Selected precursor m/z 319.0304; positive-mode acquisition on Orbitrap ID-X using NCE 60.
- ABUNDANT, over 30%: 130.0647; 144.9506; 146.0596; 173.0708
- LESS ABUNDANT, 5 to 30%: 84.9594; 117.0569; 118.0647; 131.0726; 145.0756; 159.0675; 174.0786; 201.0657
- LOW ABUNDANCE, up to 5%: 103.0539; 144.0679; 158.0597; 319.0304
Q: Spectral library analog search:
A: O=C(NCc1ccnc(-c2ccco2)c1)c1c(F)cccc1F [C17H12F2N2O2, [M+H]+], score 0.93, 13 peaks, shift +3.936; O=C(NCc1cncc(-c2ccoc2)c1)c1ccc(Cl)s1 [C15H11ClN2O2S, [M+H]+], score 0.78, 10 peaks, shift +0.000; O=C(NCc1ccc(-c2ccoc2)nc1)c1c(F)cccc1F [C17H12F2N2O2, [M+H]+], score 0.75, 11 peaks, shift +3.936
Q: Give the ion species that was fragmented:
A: [M+H]+
Q: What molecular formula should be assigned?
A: C15H11ClN2O2S
Q: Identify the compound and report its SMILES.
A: O=C(NCc1ccnc(-c2ccco2)c1)c1ccc(Cl)s1
